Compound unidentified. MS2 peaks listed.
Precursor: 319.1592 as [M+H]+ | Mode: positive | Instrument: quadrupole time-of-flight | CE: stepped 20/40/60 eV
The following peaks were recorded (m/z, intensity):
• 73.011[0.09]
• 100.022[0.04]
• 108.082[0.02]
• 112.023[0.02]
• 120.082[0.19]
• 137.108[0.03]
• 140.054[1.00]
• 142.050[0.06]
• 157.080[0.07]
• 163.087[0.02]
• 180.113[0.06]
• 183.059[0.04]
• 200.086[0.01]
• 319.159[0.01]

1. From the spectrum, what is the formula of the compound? C16H22N4OS
2. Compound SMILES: Cc1cnc(C(C)(C)NC(=O)NCC(C)c2ccncc2)s1
